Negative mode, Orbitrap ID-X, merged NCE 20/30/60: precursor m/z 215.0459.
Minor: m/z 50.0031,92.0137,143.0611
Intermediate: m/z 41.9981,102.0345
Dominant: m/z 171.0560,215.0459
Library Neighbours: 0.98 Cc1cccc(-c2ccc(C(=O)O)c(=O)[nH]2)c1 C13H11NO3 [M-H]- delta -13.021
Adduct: [M-H]-
Formula: C11H8N2O3
Precursor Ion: C11H7N2O3-
Fragments: 171.0560 C10H7N2O-, 41.9981 CNO-
Diagnostic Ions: 41.9981 = cyanate
Groups: carboxylic acid; pyridine
Smiles: O=C(O)c1ccc(-c2cccnc2)[nH]c1=O
